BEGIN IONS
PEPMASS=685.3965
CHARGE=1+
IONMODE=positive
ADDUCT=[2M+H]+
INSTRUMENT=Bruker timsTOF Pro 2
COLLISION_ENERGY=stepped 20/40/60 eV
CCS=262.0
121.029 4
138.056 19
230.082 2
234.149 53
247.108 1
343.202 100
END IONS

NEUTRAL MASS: 342.1943
PRECURSOR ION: C40H53N4O6+
FRAGMENTS: 343.202 C20H27N2O3+; 234.149 C14H20NO2+; 138.056 C7H8NO2+
FORMULA: C20H26N2O3
RDBE: 9
GROUPS: amide; benzene ring
SMILES: n1oc(C)c(COc2ccc(C(=O)NC3CCCCCC3)cc2)c1C
